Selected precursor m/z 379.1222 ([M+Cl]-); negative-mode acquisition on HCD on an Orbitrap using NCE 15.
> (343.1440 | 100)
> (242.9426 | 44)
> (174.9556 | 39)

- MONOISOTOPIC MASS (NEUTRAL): 344.1525
- Write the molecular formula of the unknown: C22H20N2O2
- Annotate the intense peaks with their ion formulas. 343.1440 C22H19N2O2-
- RDB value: 14
- Predicted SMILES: C1C(=O)N(c2ccccc2C)CC1C(=O)Nc1ccc2ccccc2c1
- Known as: 1-(2-methylphenyl)-N-(2-naphthyl)-5-oxo-3-pyrrolidinecarboxamide
